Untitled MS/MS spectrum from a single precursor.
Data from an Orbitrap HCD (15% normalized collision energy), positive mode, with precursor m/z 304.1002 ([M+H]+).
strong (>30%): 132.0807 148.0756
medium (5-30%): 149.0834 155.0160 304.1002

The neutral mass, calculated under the [M+H]+ assumption, is 304.1002 - 1.0073 = 303.0929 Da.
Accurate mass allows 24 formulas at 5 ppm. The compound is C16H17NO3S (0.0 ppm, 9 rings plus double bonds).
Consistent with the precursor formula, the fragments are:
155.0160 C7H7O2S+, loss of C9H11NO
149.0834 C9H11NO+, loss of C7H7O2S
148.0756 C9H10NO+, loss of C7H8O2S
132.0807 C9H10N+, loss of C7H8O3S
What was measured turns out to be Cc1ccc(S(=O)(=O)N(C)CC(=O)c2ccccc2)cc1, i.e. C16H17NO3S.
